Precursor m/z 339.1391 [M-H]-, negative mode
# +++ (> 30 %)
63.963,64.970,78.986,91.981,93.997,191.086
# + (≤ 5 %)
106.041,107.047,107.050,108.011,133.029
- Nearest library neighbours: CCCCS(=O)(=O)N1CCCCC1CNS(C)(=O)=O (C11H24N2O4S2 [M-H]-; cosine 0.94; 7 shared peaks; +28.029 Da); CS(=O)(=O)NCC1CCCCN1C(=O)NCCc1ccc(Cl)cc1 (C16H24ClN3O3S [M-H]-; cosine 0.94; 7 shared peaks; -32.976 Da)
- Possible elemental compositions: C16H22ClFN4O (-0.7 ppm), C16H24N2O4S (+2.1 ppm), C9H18F6N6O (+5.1 ppm); 60 CHNOPSFCl formulas within 10 ppm
- Predicted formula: C16H24N2O4S
- Note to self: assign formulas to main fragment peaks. 191.086 C7H15N2O2S-, 108.011 C2H6NO2S-, 93.997 CH4NO2S-, 91.981 CH2NO2S-, 78.986 CH3O2S-, 64.970 HO2S-, 63.963 O2S-
- Elucidated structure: C1(CNS(C)(=O)=O)CCCCN1C(=O)Cc1ccccc1OC
- Instrument: Bruker timsTOF Pro 2
- CE: 60 eV
- Collision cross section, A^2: 177.8
